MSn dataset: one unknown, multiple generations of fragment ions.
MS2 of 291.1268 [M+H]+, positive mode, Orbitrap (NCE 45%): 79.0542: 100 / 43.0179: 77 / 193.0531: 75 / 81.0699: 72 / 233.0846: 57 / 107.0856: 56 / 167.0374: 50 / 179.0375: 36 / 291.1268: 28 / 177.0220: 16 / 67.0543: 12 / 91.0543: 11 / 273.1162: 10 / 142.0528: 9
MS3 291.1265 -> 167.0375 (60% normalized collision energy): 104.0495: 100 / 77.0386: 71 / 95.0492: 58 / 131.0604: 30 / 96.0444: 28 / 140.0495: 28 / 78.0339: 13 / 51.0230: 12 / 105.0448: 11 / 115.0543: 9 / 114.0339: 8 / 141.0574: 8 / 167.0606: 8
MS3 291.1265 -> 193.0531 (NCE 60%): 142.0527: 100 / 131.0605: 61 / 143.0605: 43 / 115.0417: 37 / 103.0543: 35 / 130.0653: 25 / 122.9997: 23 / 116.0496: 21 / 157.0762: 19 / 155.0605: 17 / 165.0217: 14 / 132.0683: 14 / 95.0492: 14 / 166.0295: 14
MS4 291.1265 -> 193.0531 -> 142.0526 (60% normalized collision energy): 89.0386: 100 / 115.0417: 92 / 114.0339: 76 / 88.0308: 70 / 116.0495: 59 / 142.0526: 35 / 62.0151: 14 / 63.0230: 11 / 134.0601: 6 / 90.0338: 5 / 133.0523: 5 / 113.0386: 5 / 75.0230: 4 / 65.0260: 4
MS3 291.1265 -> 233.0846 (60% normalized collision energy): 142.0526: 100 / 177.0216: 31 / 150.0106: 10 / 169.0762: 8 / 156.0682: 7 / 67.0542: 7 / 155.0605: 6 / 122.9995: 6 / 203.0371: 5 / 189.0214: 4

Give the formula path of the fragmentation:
C16H20ClN2O+ -(C8H12O)-> C8H8ClN2+
C16H20ClN2O+ -(C6H10O)-> C10H10ClN2+ -(CH4Cl)-> C9H6N2+
C16H20ClN2O+ -(C3H6O)-> C13H14ClN2+
Q: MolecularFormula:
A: C16H19ClN2O
Q: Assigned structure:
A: Cc1c(N2C3CCC2CC(C)(O)C3)ccc(C#N)c1Cl
